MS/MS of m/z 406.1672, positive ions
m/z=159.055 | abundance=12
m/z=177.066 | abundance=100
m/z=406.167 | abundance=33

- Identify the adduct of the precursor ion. [M+H]+
- Neutral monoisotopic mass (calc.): 405.1601
- what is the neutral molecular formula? C22H20FN5O2
- Looking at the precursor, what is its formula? C22H21FN5O2+
- Annotated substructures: amide; benzene ring; piperidine; pyrazole; aryl fluoride
- Predicted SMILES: Cc1cc(C(=O)N2CCCC(c3nc(-c4cccc(F)c4)no3)C2)c2[nH]ncc2c1
- MS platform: Orbitrap ID-X
- Collision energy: 15% (normalized)
